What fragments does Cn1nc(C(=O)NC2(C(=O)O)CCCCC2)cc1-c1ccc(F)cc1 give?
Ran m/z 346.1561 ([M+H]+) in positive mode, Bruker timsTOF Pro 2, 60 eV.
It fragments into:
high (over 30%): 134.0407 203.0622 [C11H8FN2O+]. mid (5 to 30%): 107.0298 160.0440 [C9H5FN2+]. low (up to 5%): 98.0967 [C6H12N+].
Ion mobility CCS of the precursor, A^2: 183.8
